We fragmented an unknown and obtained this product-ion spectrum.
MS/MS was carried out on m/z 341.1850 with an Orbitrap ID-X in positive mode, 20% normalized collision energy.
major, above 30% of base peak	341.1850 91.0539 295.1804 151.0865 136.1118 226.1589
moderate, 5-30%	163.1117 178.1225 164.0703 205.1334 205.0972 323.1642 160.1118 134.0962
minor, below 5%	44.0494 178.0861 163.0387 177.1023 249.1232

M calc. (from [M+H]+): 341.1850 - 1.0073 = 340.1777 Da
Even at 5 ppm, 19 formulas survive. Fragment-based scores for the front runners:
C14H25N6O2P +0.2 ppm, 85%
C15H25ClN6O -0.3 ppm, 70%
C13H21FN8O2 +1.7 ppm, 85%
C20H24N2O3 -2.8 ppm, 98%
C18H23F3N2O +4.3 ppm, 75%
Note: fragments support C20H24N2O3 best. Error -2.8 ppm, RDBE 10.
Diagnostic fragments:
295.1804 C19H23N2O+, loss of formic acid (or H2O + CO) (CH2O2)
205.1334 C12H17N2O+, loss of C8H8O2
205.0972 C11H13N2O2+, loss of C9H12O
178.1225 C11H16NO+, loss of C9H9NO2
164.0703 C9H10NO2+, loss of C11H15NO
136.1118 C9H14N+, loss of C11H11NO3
91.0539 C7H7+, loss of C13H18N2O3; benzyl/tropylium
Annotated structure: 2-(benzylamino)-4-((2-ethyl-6-methylphenyl)amino)-4-oxobutanoic acid (C20H24N2O3), c1(CNC(CC(=O)Nc2c(C)cccc2CC)C(=O)O)ccccc1
